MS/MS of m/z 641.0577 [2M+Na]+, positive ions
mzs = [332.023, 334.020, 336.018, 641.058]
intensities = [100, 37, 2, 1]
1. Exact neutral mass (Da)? 309.0339
2. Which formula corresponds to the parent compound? C13H12ClN3O2S
3. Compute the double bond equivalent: 9
4. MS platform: Bruker timsTOF Pro 2
5. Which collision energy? stepped 20/40/60 eV
6. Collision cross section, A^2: 248.9
